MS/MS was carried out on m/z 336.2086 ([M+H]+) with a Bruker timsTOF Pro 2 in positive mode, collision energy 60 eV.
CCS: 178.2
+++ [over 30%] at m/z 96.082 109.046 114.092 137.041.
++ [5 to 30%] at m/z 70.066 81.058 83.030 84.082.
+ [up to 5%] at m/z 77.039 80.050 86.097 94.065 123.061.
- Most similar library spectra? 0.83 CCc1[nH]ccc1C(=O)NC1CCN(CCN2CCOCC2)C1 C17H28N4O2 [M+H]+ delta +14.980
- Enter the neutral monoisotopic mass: 335.2009
- Which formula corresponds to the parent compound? C18H26FN3O2
- Fragment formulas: 137.041 C8H6FO+, 114.092 C6H12NO+, 109.046 C7H6F+, 96.082 C6H10N+, 84.082 C5H10N+
- Resolved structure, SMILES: Cc1ccc(F)c(C(=O)NC2CCN(CCN3CCOCC3)C2)c1
- Which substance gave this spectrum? 2-fluoro-5-methyl-N-{1-[2-(morpholin-4-yl)ethyl]pyrrolidin-3-yl}benzamide
